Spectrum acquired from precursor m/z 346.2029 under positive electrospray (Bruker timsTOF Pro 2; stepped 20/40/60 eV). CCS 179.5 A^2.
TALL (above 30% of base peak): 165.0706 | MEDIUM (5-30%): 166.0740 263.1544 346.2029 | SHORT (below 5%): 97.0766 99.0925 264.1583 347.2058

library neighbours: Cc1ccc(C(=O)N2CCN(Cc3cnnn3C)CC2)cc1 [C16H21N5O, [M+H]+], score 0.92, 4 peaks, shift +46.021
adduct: [M+H]+
formula: C21H23N5
smiles: c12ccccc1C(N1CCN(Cc3nncn3C)CC1)c1ccccc1-2
